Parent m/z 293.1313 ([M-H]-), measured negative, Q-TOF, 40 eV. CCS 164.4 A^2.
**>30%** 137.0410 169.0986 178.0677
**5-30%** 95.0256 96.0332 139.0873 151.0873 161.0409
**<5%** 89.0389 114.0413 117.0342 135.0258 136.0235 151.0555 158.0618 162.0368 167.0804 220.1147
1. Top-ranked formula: C15H19FN2O3
2. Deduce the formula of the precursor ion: C15H18FN2O3-
3. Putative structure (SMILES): c12oc(C(C)NC(=O)NC(CC)CO)cc1cccc2F
